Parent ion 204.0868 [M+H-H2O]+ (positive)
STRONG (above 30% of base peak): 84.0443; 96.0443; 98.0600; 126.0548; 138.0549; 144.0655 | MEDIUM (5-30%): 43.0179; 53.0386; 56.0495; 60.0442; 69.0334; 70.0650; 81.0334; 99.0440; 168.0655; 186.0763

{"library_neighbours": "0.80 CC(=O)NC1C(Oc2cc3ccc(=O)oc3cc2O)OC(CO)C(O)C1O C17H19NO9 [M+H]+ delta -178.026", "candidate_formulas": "C8H15NO6 (+0.7 ppm), C9H19NOS2 (-3.2 ppm)", "formula": "C8H15NO6", "precursor_ion": "C8H14NO5+", "class": "Organic oxygen compounds > Organooxygen compounds > Carbohydrates and carbohydrate conjugates", "np_class": "Carbohydrates / Aminosugars and aminoglycosides", "groups": "amide, alcohol", "smiles": "CC(=O)NC1C(O)OC(CO)C(O)C1O", "reported_from": "Homo sapiens, Escherichia coli, Caenorhabditis elegans", "instrument": "Orbitrap ID-X, MSn scans merged into one pseudo-MS2", "collision_energy": "stepped or merged NCE 15/20/40/60"}
